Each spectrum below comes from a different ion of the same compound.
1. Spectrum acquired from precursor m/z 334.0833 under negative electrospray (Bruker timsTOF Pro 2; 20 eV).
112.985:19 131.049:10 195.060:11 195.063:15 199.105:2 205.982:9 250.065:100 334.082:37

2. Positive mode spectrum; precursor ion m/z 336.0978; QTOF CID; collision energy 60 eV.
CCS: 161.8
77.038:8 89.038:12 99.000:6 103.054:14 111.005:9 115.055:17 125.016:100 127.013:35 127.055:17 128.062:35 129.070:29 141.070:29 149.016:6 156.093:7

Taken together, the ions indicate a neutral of 335.0906 from 334.0833 as [M-H]-; 335.0905 from 336.0978 as [M+H]+.
Question: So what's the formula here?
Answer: C15H17ClF3NO2
Question: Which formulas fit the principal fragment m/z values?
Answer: from the [M+H]+ precursor, 141.070 C11H9+, 129.070 C10H9+, 128.062 C10H8+, 127.055 C10H7+, 125.016 C7H6Cl+
Question: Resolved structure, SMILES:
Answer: O=C(CC(F)(F)F)NCC1(c2ccccc2Cl)CCOCC1
